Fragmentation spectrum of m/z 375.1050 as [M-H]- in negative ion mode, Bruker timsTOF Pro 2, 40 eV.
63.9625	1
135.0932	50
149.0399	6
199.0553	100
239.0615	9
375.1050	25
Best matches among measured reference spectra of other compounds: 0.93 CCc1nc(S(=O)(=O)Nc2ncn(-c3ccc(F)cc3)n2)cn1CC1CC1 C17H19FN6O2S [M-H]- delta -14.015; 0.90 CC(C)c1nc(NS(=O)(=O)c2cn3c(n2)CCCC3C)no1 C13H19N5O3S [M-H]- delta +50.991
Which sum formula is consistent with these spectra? C16H17FN6O2S
Composition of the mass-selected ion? C16H16FN6O2S-
DBE: 11
Functional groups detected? sulfonamide; benzene ring; imidazole; aryl fluoride
SMILES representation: CC1CCCc2nc(S(=O)(=O)Nc3ncn(-c4ccc(F)cc4)n3)cn21
